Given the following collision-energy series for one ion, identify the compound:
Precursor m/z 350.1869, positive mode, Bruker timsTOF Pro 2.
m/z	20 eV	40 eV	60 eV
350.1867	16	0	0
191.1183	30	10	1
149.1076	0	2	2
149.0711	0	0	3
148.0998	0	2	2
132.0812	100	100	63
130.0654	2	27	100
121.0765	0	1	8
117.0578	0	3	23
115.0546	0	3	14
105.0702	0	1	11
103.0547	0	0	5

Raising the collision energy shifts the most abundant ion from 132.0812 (C9H10N+) to 130.0654 (C9H8N+).
Which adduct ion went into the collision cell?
[M+H]+
Which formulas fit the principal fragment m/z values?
191.1183 C11H15N2O+, 132.0812 C9H10N+, 130.0654 C9H8N+, 117.0578 C8H7N+, 115.0546 C9H7+, 105.0702 C8H9+
Predicted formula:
C21H23N3O2
In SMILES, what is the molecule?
CC(=O)N1CCCc2cc(NC(=O)C3Cc4ccccc4CN3)ccc21
Exam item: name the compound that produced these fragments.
N-(1-acetyl-1,2,3,4-tetrahydroquinolin-6-yl)-1,2,3,4-tetrahydroisoquinoline-3-carboxamide
